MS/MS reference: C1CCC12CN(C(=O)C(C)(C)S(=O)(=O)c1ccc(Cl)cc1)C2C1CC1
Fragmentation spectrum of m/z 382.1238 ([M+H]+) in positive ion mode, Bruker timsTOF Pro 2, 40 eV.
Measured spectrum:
158.9674; 999,
93.0705; 231,
79.0548; 148,
121.1020; 130,
130.9724; 90,
77.0393; 83,
153.0475; 62,
91.0546; 46,
138.1284; 35,
125.0163; 21,
105.0707; 21
